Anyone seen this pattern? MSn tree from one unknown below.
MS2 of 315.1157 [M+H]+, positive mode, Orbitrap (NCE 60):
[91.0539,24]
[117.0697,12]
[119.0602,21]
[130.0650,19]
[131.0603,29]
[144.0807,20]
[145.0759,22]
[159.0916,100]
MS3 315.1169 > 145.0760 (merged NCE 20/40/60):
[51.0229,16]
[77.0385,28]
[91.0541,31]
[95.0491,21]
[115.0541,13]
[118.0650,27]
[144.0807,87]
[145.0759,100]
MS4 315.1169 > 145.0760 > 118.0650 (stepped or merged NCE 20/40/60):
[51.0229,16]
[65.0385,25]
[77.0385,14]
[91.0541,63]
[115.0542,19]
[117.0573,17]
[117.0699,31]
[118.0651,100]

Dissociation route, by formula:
C17H19N2O2S+ -(C8H10O2S)-> C9H9N2+ -(CHN)-> C8H8N+
Which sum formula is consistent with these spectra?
C17H18N2O2S
Tentative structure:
c1ccc(C(=NNS(=O)(=O)c2ccc(C)cc2)C2CC2)cc1
